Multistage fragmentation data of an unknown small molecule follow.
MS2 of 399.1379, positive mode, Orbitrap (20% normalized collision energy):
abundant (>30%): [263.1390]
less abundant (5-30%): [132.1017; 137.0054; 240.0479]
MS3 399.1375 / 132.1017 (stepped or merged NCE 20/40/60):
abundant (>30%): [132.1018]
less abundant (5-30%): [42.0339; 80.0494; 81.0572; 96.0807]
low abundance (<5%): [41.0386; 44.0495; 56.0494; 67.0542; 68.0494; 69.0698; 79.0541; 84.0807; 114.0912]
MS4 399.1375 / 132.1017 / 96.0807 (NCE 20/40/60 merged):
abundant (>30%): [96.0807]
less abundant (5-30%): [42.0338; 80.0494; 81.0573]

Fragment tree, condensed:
C21H23N2O4S+, minus C15H9NO2S gives C6H14NO2+, minus H4O2 gives C6H10N+
State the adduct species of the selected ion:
[M+H]+
Give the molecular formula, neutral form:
C21H22N2O4S
Write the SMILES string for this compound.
O=C(C(c1ccccc1)n1sc2ccccc2c1=O)N1CC(CO)C(CO)C1
